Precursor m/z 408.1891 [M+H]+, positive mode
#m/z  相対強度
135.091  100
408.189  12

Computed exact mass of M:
407.1821
Which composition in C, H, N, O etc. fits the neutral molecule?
C21H24F3N3O2
Which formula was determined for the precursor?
C21H25F3N3O2+
Functional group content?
amide; benzene ring; pyrazole; trifluoromethyl
Resolved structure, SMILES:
c1(OC(F)(F)F)ccc(C(=O)N(Cc2cc(C3CC3)n(C)n2)C2CCCC2)cc1
Instrument:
Orbitrap ID-X
Which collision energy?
NCE 15
